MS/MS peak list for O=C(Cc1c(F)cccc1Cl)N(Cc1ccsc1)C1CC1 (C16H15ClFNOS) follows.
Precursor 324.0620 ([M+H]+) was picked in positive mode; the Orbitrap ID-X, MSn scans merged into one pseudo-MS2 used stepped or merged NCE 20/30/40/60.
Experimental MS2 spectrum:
44.9793;0.212 | 51.0229;0.028 | 53.0385;0.174 | 68.9792;0.022 | 70.0649;0.330 |
97.0104;1.000 | 143.0057;0.031 | 154.0683;0.154 | 240.0589;0.029 | 324.0622;0.080
